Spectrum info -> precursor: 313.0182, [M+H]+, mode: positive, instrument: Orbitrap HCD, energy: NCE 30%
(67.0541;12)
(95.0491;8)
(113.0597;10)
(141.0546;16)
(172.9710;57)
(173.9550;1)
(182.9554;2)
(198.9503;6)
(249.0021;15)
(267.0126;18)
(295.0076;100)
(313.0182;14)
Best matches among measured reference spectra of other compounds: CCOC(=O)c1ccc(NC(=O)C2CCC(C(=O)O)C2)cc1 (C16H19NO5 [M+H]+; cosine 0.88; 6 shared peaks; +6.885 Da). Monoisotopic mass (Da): 312.0110. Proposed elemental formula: C12H13BrN2O3. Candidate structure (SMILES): O=C(O)C1CCC(C(=O)Nc2ccc(Br)cn2)C1.
